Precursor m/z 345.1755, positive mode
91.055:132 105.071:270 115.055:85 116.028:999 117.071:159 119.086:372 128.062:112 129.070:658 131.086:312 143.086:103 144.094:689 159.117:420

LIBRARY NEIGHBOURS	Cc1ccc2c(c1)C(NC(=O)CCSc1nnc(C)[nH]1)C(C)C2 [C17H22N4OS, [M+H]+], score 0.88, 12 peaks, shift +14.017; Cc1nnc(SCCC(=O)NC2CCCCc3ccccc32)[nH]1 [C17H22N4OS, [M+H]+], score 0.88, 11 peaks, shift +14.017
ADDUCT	[M+H]+
FORMULA	C18H24N4OS
FRAGMENTS	159.117 C12H15+, 144.094 C11H12+, 131.086 C10H11+, 129.070 C10H9+, 119.086 C9H11+, 117.071 C9H9+, 116.028 C3H6N3S+, 105.071 C8H9+
SMILES	Cc1cc(C)cc(C2CCCN2C(=O)CCSc2nnc(C)[nH]2)c1
INSTRUMENT	Bruker timsTOF Pro 2
COLLISION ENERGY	60 eV
CCS	188.6
